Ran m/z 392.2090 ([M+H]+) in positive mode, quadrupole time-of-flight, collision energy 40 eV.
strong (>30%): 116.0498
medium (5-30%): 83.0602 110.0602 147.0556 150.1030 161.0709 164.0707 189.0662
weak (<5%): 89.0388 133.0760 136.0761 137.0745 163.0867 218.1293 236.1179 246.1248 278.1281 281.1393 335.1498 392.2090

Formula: C22H25N5O2
Smiles: CN(Cc1cccc(C#N)c1)C(=O)C1CCC(=O)N(C2CC2)C1c1ccnn1C
